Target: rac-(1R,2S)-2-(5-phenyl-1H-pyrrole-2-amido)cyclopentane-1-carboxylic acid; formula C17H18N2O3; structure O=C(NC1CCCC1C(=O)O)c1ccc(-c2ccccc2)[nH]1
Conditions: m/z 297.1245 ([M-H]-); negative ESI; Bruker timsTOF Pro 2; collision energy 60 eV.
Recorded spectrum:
115.0550 (29), 128.0723 (28), 140.0493 (3), 142.0668 (100), 167.0617 (8)
